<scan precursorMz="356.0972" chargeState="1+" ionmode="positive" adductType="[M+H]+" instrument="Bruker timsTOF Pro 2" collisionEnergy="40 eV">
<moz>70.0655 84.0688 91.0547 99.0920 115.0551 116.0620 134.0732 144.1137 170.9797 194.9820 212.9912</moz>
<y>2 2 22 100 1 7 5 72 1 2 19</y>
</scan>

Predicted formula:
C15H22BrN3O2
Molecular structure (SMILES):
CC(CO)(c1ccc(Br)cc1)N1CCN(CC(N)=O)CC1
